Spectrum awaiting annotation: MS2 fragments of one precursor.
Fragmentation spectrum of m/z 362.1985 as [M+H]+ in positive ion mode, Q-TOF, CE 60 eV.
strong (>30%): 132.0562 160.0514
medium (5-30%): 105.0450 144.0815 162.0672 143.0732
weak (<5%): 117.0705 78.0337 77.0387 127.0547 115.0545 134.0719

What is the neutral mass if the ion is [M+H]+? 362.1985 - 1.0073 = 361.1912 Da.
At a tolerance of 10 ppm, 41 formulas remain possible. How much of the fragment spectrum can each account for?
C18H24FN5O2 -0.5 ppm, 100%
C19H28N3O2P -1.9 ppm, 100%
C21H23N5O +2.7 ppm, 100%
Fragment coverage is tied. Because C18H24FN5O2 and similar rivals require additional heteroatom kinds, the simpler C21H23N5O is chosen (+2.7 ppm; RDBE 13).
Can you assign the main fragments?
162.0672 C8H8N3O+, loss of C13H16N2
160.0514 C8H6N3O+, loss of C13H18N2
144.0815 C10H10N+, loss of C11H14N4O
143.0732 C10H9N+, loss of C11H15N4O
132.0562 C7H6N3+, loss of C14H18N2O
So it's Cc1nc2c(cnn2C(C)C)cc1C(=O)NCCc1c[nH]c2ccccc12, which fits C21H23N5O.
